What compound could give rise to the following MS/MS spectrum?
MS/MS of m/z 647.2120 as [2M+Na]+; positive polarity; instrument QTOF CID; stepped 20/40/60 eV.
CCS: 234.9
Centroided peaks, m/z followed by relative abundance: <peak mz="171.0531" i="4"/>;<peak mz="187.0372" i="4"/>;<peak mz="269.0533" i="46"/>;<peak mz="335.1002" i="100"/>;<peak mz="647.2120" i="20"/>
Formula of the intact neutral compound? C17H16N2O4
Deduced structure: Cc1nc2cc(NC(=O)C3C4C=CC(C4)C3C(=O)O)ccc2o1
